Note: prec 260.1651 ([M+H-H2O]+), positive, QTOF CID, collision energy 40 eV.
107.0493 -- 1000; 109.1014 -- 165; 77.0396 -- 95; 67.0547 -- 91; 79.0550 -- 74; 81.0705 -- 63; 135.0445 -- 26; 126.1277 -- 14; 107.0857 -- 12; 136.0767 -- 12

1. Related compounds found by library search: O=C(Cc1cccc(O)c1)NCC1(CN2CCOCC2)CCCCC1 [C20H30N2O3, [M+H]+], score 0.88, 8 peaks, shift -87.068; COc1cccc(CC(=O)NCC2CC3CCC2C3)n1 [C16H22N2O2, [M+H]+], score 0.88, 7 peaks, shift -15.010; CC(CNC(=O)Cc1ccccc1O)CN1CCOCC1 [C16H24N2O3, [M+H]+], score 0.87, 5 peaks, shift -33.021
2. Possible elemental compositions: C13H24FNO4 (-2.0 ppm), C16H23NO3 (+2.1 ppm), C14H20FN5 (-6.8 ppm); 8 CHNOPSFCl formulas within 10 ppm
3. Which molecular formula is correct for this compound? C16H23NO3
4. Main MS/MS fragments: 109.1014 C8H13+, 107.0493 C7H7O+, 81.0705 C6H9+, 79.0550 C6H7+, 77.0396 C6H5+, 67.0547 C5H7+
5. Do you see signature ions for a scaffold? 77.0396 = phenyl
6. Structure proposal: CC(O)(CNC(=O)Cc1cccc(O)c1)C1CCCC1
